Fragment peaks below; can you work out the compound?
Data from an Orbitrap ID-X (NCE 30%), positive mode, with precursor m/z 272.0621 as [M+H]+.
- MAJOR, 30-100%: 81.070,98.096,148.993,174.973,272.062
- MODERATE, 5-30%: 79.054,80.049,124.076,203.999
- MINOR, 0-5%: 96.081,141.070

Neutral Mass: 271.0546
Precursor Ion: C11H15ClN3OS+
Fragments: 203.999 C6H7ClN3OS+; 174.973 C5H4ClN2OS+; 148.993 C4H6ClN2S+; 124.076 C7H10NO+; 98.096 C6H12N+; 81.070 C6H9+; 80.049 C5H6N+; 79.054 C6H7+
Formula: C11H14ClN3OS
Rdbe: 6
Groups: urea, aryl chloride
Name: N-(4-chloro-3-methyl-1,2-thiazol-5-yl)-6-azabicyclo[3.2.0]heptane-6-carboxamide
Smiles: s1nc(C)c(Cl)c1NC(=O)N1CC2CCCC21
